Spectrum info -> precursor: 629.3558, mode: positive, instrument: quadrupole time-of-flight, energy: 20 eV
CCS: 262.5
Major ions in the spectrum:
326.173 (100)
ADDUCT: [2M+Na]+
FORMULA: C18H25NO3
